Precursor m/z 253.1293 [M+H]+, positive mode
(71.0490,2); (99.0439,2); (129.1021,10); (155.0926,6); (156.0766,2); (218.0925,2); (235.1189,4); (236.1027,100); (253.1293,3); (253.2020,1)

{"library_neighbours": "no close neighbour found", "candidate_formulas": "C9H18F2N4S (0.0 ppm), C11H16N4O3 (-0.9 ppm), C11H24O2S2 (+1.0 ppm), C6H17ClN8O (+2.5 ppm), C10H20O7 (+4.4 ppm)", "formula": "C11H16N4O3", "groups": "amide; pyrazole", "smiles": "NC(=O)c1nn(CC)cc1NC(=O)C1CCOC1", "instrument": "Orbitrap ID-X", "collision_energy": "NCE 20%"}
